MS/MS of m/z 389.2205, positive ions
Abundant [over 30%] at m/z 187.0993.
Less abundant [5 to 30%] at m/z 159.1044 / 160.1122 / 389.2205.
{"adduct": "[M]+", "formula": "C23H27N5O", "precursor_ion": "C23H27N5O+", "smiles": "c1cc(N(C)C)ccc1C1(C(=O)N2CCCC(c3nnc4ccccn34)C2)CC1", "instrument": "Orbitrap ID-X", "collision_energy": "NCE 20"}
